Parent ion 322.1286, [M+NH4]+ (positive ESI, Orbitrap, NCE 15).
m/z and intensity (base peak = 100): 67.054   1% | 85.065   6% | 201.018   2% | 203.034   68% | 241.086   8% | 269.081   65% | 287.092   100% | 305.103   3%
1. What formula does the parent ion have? C16H20NO6+
2. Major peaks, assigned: 305.103 C16H17O6+; 287.092 C16H15O5+; 269.081 C16H13O4+; 241.086 C15H13O3+; 203.034 C11H7O4+; 85.065 C5H9O+
3. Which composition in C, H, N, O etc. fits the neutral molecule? C16H16O6
4. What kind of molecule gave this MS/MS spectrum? Phenylpropanoids and polyketides > Coumarins and derivatives > Furanocoumarins
5. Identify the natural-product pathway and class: Shikimates and Phenylpropanoids / Coumarins
6. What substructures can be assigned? alcohol; benzene ring; furan
7. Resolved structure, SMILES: CC(C)(O)C(O)COc1c2occc2cc2ccc(=O)oc12
8. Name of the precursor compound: Heraclenol
